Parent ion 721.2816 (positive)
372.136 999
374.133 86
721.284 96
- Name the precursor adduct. [2M+Na]+
- What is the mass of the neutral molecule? 349.1460
- Predicted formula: C17H23N3O3S
- Which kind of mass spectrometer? Bruker timsTOF Pro 2
- CE: 20/40/60 eV combined
- Collision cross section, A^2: 260.9
